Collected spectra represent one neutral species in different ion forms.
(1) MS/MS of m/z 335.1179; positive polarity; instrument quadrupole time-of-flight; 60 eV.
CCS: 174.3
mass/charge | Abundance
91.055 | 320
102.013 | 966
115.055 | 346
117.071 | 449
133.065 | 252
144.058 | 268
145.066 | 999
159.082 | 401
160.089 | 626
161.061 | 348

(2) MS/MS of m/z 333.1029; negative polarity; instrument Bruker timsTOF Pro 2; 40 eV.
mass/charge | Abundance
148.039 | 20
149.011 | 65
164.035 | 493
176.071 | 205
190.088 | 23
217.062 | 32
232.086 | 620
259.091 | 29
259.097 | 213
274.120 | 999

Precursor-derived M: 334.1106 from 335.1179 as [M+H]+; 334.1102 from 333.1029 as [M-H]-.
{"formula": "C15H18N4O3S", "fragments": "from the [M+H]+ precursor, 161.061 C10H9O2+; 159.082 C11H11O+; 145.066 C10H9O+; 117.071 C9H9+; 102.013 C2H4N3S+", "smiles": "COc1ccc(C2CCCN2C(=O)Nc2nncs2)cc1OC"}
